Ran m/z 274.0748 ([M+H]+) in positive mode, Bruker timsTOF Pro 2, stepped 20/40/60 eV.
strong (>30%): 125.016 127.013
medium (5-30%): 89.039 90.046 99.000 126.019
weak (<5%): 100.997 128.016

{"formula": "C14H12ClN3O", "smiles": "Cc1nn(Cc2ccc(Cl)cc2)c(=O)c(C#N)c1C"}
